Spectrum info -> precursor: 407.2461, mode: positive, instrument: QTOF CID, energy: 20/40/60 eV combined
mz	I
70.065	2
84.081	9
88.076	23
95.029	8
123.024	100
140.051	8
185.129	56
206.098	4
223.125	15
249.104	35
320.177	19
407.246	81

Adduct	[M+H]+
Formula	C21H31FN4O3
Diagnostic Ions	84.081 = tetrahydropyridinium (piperidine type)
Smiles	CC(C)(CNC(=O)N1CCC(NC(=O)c2ccc(F)cc2)CC1)N1CCOCC1
